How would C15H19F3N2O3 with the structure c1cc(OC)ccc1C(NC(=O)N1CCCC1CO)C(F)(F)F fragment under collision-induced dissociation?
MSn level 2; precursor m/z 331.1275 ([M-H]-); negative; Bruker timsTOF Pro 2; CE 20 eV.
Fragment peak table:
tall, over 30%: 331.1266 [C15H18F3N2O3-]
medium, 5 to 30%: 164.0500	184.0585 [C9H8F2NO-]	210.0373 [C10H6F2NO2-]	230.0426	233.1268 [C11H16F3N2-]	291.1152 [C15H16FN2O3-]	311.1191 [C15H17F2N2O3-]
